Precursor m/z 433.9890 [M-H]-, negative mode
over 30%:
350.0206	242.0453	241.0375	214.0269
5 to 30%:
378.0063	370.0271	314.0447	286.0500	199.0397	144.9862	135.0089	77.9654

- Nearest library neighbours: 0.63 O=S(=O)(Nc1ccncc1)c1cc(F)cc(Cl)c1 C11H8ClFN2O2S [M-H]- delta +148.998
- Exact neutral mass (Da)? 434.9980
- Candidate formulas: C12H7F6N3O6S (+0.7 ppm), C14H4F6N5O3P (+1.6 ppm), C12H10F4NO10P (-3.6 ppm), C19H11ClFNO6S (-3.9 ppm); 148 CHNOPSFCl formulas within 5 ppm
- Molecular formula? C19H11ClFNO6S
- Peak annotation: 378.0063 C19H8NO6S-; 242.0453 C13H8NO4-; 241.0375 C13H7NO4-; 199.0397 C12H7O3-; 77.9654 NO2S-
- SMILES: O=c1c2c(O)cccc2oc2cc(NS(=O)(=O)c3cccc(Cl)c3F)cc(O)c12
- Any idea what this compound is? PGAM1-IN-1
- Instrument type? Orbitrap ID-X
- Energy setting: NCE 60
